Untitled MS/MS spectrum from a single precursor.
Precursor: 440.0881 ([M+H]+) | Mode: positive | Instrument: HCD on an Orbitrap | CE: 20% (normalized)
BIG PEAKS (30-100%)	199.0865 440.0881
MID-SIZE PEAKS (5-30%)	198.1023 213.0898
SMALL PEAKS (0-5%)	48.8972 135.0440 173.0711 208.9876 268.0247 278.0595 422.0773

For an [M+H]+ ion, the uncharged species has mass 440.0881 - 1.0073 = 439.0808 Da.
Accurate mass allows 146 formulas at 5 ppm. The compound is C19H16F3N3O4S (-1.2 ppm, 12 rings plus double bonds).
So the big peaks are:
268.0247 C9H9F3NO3S+, loss of C10H8N2O
208.9876 C7H4F3O2S+, loss of C12H13N3O2
199.0865 C12H11N2O+, loss of C7H6F3NO3S
198.1023 C12H12N3+, loss of C7H5F3O4S
173.0711 C10H9N2O+, loss of C9H8F3NO3S
Q: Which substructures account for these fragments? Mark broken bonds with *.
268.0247 *CCNS(=O)(=O)c1ccc(OC(F)(F)F)cc1
199.0865 *CCn1nc(-c2ccccc2)ccc1=O
173.0711 *n1nc(-c2ccccc2)ccc1=O
What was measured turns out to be O=c1ccc(-c2ccccc2)nn1CCNS(=O)(=O)c1ccc(OC(F)(F)F)cc1, i.e. C19H16F3N3O4S.
